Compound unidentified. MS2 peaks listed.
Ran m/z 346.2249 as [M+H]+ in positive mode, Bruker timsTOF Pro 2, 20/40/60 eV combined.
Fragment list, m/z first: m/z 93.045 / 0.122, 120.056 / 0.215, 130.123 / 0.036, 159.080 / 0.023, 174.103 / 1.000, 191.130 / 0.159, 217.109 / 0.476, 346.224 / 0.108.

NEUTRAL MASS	345.2165
PRECURSOR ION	C18H28N5O2+
FRAGMENTS	217.109 C11H13N4O+; 191.130 C10H15N4+; 174.103 C10H12N3+; 120.056 C6H6N3+; 93.045 C5H5N2+
FORMULA	C18H27N5O2
RDBE	8
GROUPS	methoxy, urea, pyridine
SMILES	COCC1(CNC(=O)NC(c2nnc3ccccn23)C(C)C)CCC1
NAME	3-{[1-(methoxymethyl)cyclobutyl]methyl}-1-(2-methyl-1-{[1,2,4]triazolo[4,3-a]pyridin-3-yl}propyl)urea
